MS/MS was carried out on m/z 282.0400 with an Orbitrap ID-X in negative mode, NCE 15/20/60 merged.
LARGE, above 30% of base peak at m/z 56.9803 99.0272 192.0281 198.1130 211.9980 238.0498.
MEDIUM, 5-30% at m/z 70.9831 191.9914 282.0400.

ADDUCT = [M-H]-
FORMULA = C13H11F2NO2S
FRAGMENTS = 238.0498 C12H10F2NS-
GROUPS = carboxylic acid; benzene ring; thiazole; aryl fluoride
SMILES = CC(C)(C(=O)O)c1csc(-c2cc(F)ccc2F)n1
